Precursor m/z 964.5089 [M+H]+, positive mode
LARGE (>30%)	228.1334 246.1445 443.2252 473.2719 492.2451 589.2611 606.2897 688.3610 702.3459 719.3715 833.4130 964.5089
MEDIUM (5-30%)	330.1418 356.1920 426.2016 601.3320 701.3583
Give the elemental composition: C43H69N11O14. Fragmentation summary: 702.3459 C33H48N7O10+, 589.2611 C27H37N6O9+, 492.2451 C23H34N5O7+, 473.2719 C20H37N6O7+, 246.1445 C10H20N3O4+. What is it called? Carcinoembryonic Antigen CEA. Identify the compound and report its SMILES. CC(C)CC(NC(=O)C(CC(N)=O)NC(=O)C(CC(C)C)NC(=O)C(CC(N)=O)NC(=O)C(C)NC(=O)CNC(=O)C(CO)NC(=O)C(CC(C)C)NC(=O)C(N)Cc1ccc(O)cc1)C(=O)O. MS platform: Orbitrap ID-X. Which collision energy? NCE 20%.
